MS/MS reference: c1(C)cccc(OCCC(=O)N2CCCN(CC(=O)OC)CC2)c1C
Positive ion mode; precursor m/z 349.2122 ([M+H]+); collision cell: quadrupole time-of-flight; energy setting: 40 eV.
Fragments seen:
246.1489 9 C15H20NO2+
234.1491 18 C14H20NO2+
227.1392 22 C11H19N2O3+
199.1078 11 C9H15N2O3+
197.1286 22 C10H17N2O2+
184.0973 21 C9H14NO3+
177.0913 44 C11H13O2+
173.1289 100 C8H17N2O2+
171.0768 11 C7H11N2O3+
145.0973 16 C6H13N2O2+
135.0808 77 C9H11O+
130.0866 24 C6H12NO2+
128.0706 12 C6H10NO2+
124.0760 16 C7H10NO+
116.0711 29 C5H10NO2+
113.1077 49 C6H13N2+
112.0759 39 C6H10NO+
105.0701 29 C8H9+
102.0550 14 C4H8NO2+
84.0444 8 C4H6NO+
Ion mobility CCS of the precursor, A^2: 174.6
